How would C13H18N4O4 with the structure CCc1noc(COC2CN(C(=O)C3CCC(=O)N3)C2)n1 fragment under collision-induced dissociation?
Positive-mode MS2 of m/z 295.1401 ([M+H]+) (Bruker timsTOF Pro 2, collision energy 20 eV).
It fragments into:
mz = { 84.045, 109.077, 156.114, 167.082, 212.104, 250.119, 267.145, 295.141 };
intensity = { 328, 281, 292, 171, 262, 271, 487, 999 };
label = ["C4H6NO+", "C6H9N2+", "C7H14N3O+", "C8H11N2O2+", "C9H14N3O3+", "C12H16N3O3+", "C12H19N4O3+", "C13H19N4O4+"]
